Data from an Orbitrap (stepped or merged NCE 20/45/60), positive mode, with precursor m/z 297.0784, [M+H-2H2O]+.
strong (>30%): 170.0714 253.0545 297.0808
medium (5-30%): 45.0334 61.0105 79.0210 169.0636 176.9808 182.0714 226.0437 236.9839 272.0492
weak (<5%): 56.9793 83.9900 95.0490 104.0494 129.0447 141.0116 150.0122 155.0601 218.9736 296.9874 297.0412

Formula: C17H17ClN2O3
Smiles: c1cnc(OC2CCOC2)cc1C(=O)Nc1cc(Cl)ccc1C
Name: N-(5-chloro-2-methylphenyl)-2-(oxolan-3-yloxy)pyridine-4-carboxamide
